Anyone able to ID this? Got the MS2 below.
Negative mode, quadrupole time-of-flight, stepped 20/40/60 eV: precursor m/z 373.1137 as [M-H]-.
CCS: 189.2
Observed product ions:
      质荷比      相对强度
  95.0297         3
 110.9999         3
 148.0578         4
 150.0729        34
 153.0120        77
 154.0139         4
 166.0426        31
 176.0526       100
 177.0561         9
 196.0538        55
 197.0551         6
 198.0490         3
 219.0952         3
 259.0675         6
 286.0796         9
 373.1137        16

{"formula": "C20H20ClFN2O2", "smiles": "O=C(NC1CC1c1cccc(F)c1)N1CCOC(c2ccc(Cl)cc2)C1"}
